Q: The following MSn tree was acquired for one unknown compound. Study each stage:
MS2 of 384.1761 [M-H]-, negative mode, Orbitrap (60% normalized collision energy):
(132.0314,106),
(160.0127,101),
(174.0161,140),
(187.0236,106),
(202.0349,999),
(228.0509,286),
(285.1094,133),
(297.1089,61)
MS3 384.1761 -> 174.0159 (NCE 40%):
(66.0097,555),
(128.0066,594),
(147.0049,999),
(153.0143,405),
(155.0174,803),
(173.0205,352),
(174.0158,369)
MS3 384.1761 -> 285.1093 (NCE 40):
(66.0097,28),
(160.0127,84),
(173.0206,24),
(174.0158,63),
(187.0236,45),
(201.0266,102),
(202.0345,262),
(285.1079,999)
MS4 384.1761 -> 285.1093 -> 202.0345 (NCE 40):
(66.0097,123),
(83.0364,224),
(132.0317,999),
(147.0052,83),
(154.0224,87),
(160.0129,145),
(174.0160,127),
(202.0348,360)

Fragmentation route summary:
C16H21F3N7O- -(C5H9NO)-> C11H12F3N6- -(C5H9N)-> C6H3F3N5-
Question: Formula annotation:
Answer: C16H22F3N7O
Question: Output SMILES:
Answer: FC(F)(F)c1cc(NC2CCN(CC(=O)NCCC)CC2)n2ncnc2n1
